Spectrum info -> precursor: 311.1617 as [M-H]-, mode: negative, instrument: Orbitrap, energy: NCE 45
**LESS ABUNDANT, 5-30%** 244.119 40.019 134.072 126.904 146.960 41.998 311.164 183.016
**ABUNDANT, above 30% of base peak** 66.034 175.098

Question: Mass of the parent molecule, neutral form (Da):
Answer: 312.1699
Question: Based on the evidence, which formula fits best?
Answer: C16H20N6O
Question: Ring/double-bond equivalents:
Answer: 10
Question: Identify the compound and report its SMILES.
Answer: Cc1nn(C)c(C)c1-c1cc(C(=O)NCCn2cccc2)[nH]n1
